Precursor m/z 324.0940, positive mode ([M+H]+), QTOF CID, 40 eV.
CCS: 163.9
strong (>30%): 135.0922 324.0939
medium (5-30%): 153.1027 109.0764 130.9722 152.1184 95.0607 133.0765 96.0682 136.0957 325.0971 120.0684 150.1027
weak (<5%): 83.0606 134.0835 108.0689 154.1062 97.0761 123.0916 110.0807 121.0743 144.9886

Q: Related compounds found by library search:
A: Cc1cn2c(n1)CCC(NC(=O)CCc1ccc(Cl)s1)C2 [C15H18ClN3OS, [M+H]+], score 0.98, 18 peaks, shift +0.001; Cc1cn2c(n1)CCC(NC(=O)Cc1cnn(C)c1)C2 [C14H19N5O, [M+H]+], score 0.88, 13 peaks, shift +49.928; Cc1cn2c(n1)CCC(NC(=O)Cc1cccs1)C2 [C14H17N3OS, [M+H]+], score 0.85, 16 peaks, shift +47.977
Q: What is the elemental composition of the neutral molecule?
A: C15H18ClN3OS
Q: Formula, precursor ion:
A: C15H19ClN3OS+
Q: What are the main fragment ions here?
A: 135.0922 C8H11N2+; 130.9722 C5H4ClS+; 109.0764 C6H9N2+
Q: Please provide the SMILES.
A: Cc1cn2c(n1)CCC(NC(=O)CCc1cc(Cl)cs1)C2
Q: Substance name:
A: 3-(4-chlorothiophen-2-yl)-N-{2-methyl-5H,6H,7H,8H-imidazo[1,2-a]pyridin-6-yl}propanamide
